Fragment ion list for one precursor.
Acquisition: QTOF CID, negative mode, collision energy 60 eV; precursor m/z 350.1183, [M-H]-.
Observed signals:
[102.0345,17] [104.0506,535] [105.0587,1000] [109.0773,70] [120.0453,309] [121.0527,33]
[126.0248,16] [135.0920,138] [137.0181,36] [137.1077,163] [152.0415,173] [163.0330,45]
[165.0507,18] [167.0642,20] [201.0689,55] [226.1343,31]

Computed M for [M-H]-: 350.1183 + 1.0073 = 351.1256
10 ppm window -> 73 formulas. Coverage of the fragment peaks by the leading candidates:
C16H21N3O4S +0.9 ppm, 100%
C17H17N7S -3.0 ppm, 100%
C11H16F3N7O3 -3.1 ppm, 100%
Tied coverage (C16H21N3O4S / C17H17N7S). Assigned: C16H21N3O4S | +0.9 ppm | RDBE 8
So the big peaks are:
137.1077 C8H13N2-, loss of C8H7NO4S
135.0920 C8H11N2-, loss of C8H9NO4S
120.0453 C7H6NO-, loss of C9H14N2O3S
105.0587 C7H7N-, loss of C9H13N2O4S
104.0506 C7H6N-, loss of C9H14N2O4S
Confirmed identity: 4-(N-methyl-3,5-diethyl-1-methyl-1H-pyrazole-4-sulfonamido)benzoic acid, C16H21N3O4S, CCc1nn(C)c(CC)c1S(=O)(=O)N(C)c1ccc(C(=O)O)cc1
